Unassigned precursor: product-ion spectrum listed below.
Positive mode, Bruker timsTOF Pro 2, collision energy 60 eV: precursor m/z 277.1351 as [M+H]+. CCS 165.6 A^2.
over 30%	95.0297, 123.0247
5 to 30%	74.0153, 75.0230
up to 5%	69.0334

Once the [M+H]+ adduct is accounted for, M = 277.1351 - 1.0073 = 276.1278 Da.
Formula: C15H17FN2O2, +1.5 ppm, RDBE 8 (one of 18 candidates at 10 ppm).
Major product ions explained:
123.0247 C7H4FO+, loss of C8H14N2O
95.0297 C6H4F+, loss of C9H14N2O2
75.0230 C6H3+, loss of C9H15FN2O2
74.0153 C6H2+, loss of C9H16FN2O2
Substructures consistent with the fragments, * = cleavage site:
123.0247 *C(=O)c1ccc(F)cc1
95.0297 *c1ccc(F)cc1
75.0230 *c1ccc(*)cc1
74.0153 *c1ccc(*)cc1
What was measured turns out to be O=C(c1ccc(F)cc1)N1CCN(C(=O)C2CC2)CC1, i.e. C15H17FN2O2.
